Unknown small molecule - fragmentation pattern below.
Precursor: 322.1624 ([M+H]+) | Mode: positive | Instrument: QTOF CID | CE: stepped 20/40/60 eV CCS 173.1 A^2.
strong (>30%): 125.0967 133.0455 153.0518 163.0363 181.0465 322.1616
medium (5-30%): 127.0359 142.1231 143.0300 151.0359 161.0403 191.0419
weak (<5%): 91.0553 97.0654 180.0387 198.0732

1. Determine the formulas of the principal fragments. 181.0465 C10H7F2O+; 163.0363 C10H5F2+; 153.0518 C9H7F2+
2. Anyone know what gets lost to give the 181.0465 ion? C8H15NO
3. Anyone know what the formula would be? C18H21F2NO2
4. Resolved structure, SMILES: CC1(C)C(NC(=O)C2CC2c2cccc(F)c2F)C2CCOC21
